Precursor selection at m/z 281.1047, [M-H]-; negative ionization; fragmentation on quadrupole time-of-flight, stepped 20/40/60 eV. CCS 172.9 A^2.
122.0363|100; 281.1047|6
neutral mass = 282.1117
formula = C15H14N4O2
fragments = 122.0363 C5H4N3O-
smiles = Cc1ccc(-c2cc(C(=O)Nc3cc(C)n[nH]3)on2)cc1
